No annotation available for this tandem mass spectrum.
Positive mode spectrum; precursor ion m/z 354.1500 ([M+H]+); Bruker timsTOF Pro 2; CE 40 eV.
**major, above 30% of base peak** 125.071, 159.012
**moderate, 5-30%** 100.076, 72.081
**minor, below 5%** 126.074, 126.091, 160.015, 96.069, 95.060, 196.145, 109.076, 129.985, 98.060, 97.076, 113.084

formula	C16H21ClFN5O
smiles	CCN1CCOC(CNc2ncc(Cl)cc2F)C1c1ccnn1C
